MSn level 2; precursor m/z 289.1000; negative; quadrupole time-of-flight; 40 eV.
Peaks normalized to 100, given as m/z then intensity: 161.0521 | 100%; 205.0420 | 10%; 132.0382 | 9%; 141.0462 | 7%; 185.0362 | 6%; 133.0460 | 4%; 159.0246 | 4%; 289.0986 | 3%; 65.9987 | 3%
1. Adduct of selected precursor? [M-H]-
2. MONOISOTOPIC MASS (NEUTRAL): 290.1067
3. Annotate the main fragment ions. 205.0420 C10H6FN2O2-; 161.0521 C9H6FN2-; 141.0462 C9H5N2-
4. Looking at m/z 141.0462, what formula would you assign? C9H5N2-
5. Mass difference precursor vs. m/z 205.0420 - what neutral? C5H8O
6. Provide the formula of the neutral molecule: C15H15FN2O3
7. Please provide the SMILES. O=C(OC1CCOCC1)c1c[nH]nc1-c1ccccc1F
8. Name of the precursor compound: oxan-4-yl 3-(2-fluorophenyl)-1H-pyrazole-4-carboxylate
